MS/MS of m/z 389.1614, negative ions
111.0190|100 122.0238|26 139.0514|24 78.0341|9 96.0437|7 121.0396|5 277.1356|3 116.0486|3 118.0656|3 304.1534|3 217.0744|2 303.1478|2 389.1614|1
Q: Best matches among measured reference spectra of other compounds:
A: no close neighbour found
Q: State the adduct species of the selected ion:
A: [M-H]-
Q: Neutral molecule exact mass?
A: 390.1692
Q: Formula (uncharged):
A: C22H22N4O3
Q: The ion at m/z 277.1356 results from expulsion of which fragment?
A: C4H4N2O2
Q: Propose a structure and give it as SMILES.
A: O=C1NC(=O)C2(CC(C(=O)Nc3ccccc3CN3CCc4ccccc43)C2)N1
Q: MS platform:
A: Bruker timsTOF Pro 2
Q: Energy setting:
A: 40 eV
Q: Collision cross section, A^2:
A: 205.1
